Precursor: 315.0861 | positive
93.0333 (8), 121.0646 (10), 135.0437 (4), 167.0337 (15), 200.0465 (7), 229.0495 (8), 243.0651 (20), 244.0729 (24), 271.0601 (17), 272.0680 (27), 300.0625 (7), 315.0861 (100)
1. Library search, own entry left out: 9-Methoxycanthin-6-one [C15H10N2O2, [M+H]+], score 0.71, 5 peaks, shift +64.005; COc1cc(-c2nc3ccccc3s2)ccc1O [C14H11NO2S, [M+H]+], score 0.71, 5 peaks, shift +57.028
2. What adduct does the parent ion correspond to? [M+H]+
3. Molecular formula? C17H14O6
4. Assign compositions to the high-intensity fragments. 300.0625 C16H12O6+; 272.0680 C15H12O5+; 271.0601 C15H11O5+; 243.0651 C14H11O4+; 167.0337 C8H7O4+; 135.0437 C8H7O2+; 93.0333 C6H5O+
5. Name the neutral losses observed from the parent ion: CH3 (a methyl radical) to 300.0625
6. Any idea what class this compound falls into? Phenylpropanoids and polyketides / Flavonoids
7. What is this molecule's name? Kaempferol-7,4'-dimethyl ether
8. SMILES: COc1ccc(-c2oc3cc(OC)cc(O)c3c(=O)c2O)cc1
9. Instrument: Orbitrap ID-X, MSn scans merged into one pseudo-MS2
10. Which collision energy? merged NCE 20/40/60
